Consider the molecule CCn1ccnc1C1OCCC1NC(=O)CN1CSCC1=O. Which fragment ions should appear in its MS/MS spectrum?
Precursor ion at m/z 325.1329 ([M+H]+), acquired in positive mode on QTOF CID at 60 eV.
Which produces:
# big peaks
88.0215 [C3H6NS+]
# mid-size peaks
81.0446 [C4H5N2+],83.0600 [C4H7N2+],95.0602 [C5H7N2+],97.0762 [C5H9N2+],109.0760 [C6H9N2+],116.0165 [C4H6NOS+],119.0605 [C7H7N2+],123.0916 [C7H11N2+],134.0724 [C7H8N3+],135.0918 [C8H11N2+],137.0710 [C7H9N2O+],137.1079 [C8H13N2+],152.1181 [C8H14N3+],164.1188 [C9H14N3+],190.0987 [C10H12N3O+]
Collision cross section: 173.6
